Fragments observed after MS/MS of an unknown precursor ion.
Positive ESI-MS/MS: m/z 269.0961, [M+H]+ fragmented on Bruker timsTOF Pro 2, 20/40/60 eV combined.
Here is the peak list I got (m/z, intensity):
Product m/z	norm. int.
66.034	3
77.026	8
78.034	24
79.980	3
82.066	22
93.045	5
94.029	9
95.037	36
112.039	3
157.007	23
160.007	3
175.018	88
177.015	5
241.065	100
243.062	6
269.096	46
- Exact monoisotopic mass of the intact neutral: 268.0882
- Molecular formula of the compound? C12H16N2O3S
- Can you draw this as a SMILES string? CCOc1ccc(S(=O)(=O)NC2CC=CC2)cn1
